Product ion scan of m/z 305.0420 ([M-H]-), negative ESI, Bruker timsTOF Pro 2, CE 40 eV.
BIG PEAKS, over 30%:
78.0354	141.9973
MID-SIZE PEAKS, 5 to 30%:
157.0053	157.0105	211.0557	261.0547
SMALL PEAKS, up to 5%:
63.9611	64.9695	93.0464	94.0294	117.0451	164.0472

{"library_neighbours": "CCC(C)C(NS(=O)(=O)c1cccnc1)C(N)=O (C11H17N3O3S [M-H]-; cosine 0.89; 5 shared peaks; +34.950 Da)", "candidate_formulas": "C11H12F2N2O4S (+2.3 ppm), C7H11F4N4O3P (-4.0 ppm), C14H11FN2O3S (+6.0 ppm); 79 CHNOPSFCl formulas within 10 ppm", "formula": "C11H12F2N2O4S", "precursor_ion": "C11H11F2N2O4S-", "fragments": "211.0557 C9H11N2O2S-; 141.9973 C5H4NO2S-; 94.0294 C5H4NO-; 78.0354 C5H4N-", "groups": "carboxylic acid; sulfonamide; pyridine", "smiles": "O=C(O)c1ccc(S(=O)(=O)NCCC2CC2(F)F)cn1", "name": "5-{[2-(2,2-difluorocyclopropyl)ethyl]sulfamoyl}pyridine-2-carboxylic acid"}
